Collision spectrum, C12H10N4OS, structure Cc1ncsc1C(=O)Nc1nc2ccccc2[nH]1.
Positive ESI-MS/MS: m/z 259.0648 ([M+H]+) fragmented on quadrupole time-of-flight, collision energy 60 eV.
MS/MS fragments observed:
+++ 30-100%: 70.9960 98.0066 126.0015
++ 5-30%: 92.0496 100.0226 105.0452 132.0562 134.0723 160.0515
+ 0-5%: 73.0113 90.0342 117.0451
CCS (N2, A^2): 158.2
